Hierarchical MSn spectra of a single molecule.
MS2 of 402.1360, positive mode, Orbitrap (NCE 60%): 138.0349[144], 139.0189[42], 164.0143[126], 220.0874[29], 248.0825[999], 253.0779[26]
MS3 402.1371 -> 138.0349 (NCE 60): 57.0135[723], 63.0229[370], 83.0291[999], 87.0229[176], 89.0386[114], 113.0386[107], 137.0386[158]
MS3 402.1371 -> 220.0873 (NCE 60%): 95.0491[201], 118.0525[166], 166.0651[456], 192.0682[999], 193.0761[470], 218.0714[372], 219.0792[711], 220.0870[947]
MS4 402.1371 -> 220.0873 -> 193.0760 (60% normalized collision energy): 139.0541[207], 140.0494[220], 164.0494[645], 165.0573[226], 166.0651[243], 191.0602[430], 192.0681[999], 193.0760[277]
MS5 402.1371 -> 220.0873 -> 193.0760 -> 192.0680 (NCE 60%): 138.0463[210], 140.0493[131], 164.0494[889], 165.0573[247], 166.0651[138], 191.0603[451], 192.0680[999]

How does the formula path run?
C22H17FN5O2+ -(C15H12N4O)-> C7H5FNO+
C22H17FN5O2+ -(C8H7FN2O2)-> C14H10N3+ -(CHN)-> C13H9N2+ -(H)-> C13H8N2+
Question: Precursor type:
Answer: [M+H]+
Question: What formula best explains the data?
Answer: C22H16FN5O2
Question: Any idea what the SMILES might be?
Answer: NC(=O)c1cc(NC(=O)c2cn(-c3ccccc3)nc2-c2ccncc2)ccc1F
